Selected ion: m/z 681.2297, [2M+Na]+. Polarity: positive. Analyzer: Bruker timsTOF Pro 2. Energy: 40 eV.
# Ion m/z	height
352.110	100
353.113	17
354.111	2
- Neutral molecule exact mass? 329.1198
- Predicted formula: C17H19N3O2S
